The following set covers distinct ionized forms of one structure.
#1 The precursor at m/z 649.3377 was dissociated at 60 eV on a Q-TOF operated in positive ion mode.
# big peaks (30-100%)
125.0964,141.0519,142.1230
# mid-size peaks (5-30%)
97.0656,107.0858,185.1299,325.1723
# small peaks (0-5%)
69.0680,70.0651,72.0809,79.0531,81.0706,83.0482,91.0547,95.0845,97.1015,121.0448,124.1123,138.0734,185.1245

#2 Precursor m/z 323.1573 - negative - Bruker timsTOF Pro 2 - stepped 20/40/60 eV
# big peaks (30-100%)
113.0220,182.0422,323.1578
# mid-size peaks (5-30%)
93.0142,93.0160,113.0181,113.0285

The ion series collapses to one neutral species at 324.1652 from 649.3377 as [2M+H]+; 324.1646 from 323.1573 as [M-H]-.
1. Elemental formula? C17H22F2N2O2
2. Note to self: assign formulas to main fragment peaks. from the [M-H]- precursor, 182.0422 C9H6F2NO-; 113.0220 C6H3F2-; 93.0142 C6H2F-
3. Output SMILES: CC(NC(=O)NC1C2CCOC2C1(C)C)c1ccc(F)c(F)c1
4. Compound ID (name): 1-[1-(3,4-difluorophenyl)ethyl]-3-{7,7-dimethyl-2-oxabicyclo[3.2.0]heptan-6-yl}urea
